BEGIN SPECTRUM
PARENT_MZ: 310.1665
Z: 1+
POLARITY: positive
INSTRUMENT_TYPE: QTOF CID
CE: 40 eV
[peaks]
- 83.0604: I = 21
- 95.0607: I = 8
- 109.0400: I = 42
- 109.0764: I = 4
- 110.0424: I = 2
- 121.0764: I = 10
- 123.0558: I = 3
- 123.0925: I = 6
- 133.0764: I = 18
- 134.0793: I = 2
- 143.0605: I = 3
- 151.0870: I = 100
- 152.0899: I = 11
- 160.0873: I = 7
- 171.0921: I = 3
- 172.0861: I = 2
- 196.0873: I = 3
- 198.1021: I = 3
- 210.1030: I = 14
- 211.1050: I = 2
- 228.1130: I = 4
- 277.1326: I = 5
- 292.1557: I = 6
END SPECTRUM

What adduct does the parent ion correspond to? [M+H]+
Assign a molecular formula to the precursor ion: C17H20N5O+
Base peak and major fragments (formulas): 151.0870 C8H11N2O+, 109.0400 C5H5N2O+, 83.0604 C4H7N2+
Molecular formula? C17H19N5O
RDB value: 11
Compound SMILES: c12ncnc(NC3CCOC3c3nccn3C)c1cccc2C
